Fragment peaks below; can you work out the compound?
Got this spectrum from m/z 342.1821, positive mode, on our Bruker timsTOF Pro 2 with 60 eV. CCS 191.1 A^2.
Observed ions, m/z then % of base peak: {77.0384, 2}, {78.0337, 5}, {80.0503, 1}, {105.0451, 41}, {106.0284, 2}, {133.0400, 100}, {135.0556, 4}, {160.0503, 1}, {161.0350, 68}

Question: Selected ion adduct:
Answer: [M+H]+
Question: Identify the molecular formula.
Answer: C19H23N3O3
Question: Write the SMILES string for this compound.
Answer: O=C(c1ccc2c(c1)[nH]c(=O)n2C1CCCC1)N1CC(O)(C2CC2)C1
